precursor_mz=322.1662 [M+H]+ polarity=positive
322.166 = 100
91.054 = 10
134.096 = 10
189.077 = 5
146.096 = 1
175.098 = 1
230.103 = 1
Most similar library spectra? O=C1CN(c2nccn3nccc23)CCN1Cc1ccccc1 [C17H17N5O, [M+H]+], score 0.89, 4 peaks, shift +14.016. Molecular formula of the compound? C18H19N5O. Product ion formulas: 189.077 C9H9N4O+; 134.096 C9H12N+; 91.054 C7H7+. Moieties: lactam, benzene ring, pyridine, piperazine, imidazole. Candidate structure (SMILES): n1cccc2nc(N3CCN(Cc4ccccc4)C(=O)C3)n(C)c12. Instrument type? Orbitrap ID-X. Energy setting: 20% (normalized).
